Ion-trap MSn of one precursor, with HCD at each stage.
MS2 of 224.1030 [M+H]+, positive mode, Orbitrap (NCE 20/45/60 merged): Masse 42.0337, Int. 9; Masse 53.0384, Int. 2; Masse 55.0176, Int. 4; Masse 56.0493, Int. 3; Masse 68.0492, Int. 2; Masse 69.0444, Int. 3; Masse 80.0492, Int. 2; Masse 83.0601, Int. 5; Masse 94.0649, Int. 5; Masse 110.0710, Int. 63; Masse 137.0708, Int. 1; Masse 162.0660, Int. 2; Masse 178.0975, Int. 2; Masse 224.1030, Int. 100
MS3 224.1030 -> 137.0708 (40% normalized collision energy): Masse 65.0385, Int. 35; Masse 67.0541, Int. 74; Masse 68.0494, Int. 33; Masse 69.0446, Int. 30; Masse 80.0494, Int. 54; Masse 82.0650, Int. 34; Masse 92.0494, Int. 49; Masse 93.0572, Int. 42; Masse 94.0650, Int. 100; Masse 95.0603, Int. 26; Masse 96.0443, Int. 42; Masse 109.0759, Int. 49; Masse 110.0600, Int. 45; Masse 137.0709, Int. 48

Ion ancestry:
C10H14N3O3+ -(C3H5NO2)-> C7H9N2O+
1. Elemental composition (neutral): C10H13N3O3
2. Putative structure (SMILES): Cn1cc(N2CC(C(=O)O)CCC2=O)cn1
